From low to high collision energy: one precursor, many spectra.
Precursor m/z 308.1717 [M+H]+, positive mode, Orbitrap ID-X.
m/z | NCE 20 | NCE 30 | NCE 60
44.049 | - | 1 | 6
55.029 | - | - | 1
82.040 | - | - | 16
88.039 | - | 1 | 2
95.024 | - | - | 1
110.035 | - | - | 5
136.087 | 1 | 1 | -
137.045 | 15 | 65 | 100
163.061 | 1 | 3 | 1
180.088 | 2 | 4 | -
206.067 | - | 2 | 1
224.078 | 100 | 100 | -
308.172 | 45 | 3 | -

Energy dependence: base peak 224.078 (C8H10N5O3+) at low CE -> 137.045 (C5H5N4O+) at high CE.
{"formula": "C14H21N5O3", "smiles": "CC(C)CC(C)OC(=O)NC(C)c1nnc2c(=O)[nH]ccn12"}
